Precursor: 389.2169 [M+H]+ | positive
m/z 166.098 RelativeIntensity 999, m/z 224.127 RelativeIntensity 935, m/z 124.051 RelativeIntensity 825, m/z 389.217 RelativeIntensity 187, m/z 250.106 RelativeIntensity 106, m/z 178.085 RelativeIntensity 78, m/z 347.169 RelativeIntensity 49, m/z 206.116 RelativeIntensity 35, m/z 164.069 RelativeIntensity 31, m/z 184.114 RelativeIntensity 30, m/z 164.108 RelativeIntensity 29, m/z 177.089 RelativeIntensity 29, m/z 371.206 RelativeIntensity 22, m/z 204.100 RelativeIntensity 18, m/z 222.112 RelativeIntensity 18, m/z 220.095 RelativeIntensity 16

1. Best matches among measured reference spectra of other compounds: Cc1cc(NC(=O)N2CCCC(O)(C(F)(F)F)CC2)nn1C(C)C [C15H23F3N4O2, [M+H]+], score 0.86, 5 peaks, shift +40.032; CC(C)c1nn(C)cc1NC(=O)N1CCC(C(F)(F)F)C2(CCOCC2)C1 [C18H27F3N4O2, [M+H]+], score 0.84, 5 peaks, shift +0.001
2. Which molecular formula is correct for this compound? C18H27F3N4O2
3. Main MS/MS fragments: 347.169 C15H22F3N4O2+, 250.106 C11H15F3NO2+, 224.127 C10H17F3NO+, 206.116 C10H15F3N+, 178.085 C10H12NO2+, 164.069 C9H10NO2+
4. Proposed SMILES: C1(C(F)(F)F)CCN(C(=O)Nc2cc(C)n(C(C)C)n2)CC12CCOCC2
5. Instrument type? Bruker timsTOF Pro 2
6. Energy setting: 40 eV
7. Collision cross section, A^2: 190.1
